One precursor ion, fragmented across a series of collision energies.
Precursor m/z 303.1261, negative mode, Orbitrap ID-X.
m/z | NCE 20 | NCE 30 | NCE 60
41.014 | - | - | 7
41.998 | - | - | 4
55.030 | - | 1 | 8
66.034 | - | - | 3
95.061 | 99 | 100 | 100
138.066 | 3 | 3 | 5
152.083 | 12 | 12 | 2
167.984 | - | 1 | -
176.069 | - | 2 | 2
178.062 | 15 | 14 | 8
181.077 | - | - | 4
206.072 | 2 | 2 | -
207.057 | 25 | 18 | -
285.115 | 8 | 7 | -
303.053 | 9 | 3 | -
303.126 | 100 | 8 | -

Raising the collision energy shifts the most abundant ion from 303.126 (C15H16FN4O2-) to 95.061 (C5H7N2-).
ADDUCT	[M-H]-
FRAGMENTS	178.062 C8H8N3O2-; 152.083 C7H10N3O-; 95.061 C5H7N2-
FORMULA	C15H17FN4O2
SMILES	Cc1nc(N)n(CC(=O)NCc2ccc(F)cc2)c(=O)c1C
